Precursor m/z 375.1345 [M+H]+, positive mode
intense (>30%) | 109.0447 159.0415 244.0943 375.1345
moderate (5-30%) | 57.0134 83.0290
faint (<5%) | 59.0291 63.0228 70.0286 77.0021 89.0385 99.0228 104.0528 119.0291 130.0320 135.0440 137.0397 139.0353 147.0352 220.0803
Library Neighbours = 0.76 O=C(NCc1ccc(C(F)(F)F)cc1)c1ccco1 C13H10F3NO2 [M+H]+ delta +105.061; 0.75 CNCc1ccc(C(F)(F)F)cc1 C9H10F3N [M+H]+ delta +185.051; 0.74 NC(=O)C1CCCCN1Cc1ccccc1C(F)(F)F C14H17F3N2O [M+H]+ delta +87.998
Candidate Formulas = C11H23FN4O7S (+0.2 ppm), C17H21F3N2O2S (-1.0 ppm), C20H20F2N2OS (+2.1 ppm), C17H18F4N2O3 (+5.0 ppm); 57 CHNOPSFCl formulas within 5 ppm
Formula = C17H21F3N2O2S
Groups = amide, tertiary amine, thioether, benzene ring, morpholine, trifluoromethyl
Smiles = c1cccc(CN2CCOC(C(=O)N3CCSCC3)C2)c1C(F)(F)F
Instrument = Orbitrap ID-X, MSn scans merged into one pseudo-MS2
Collision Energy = stepped or merged NCE 20/40/45/60
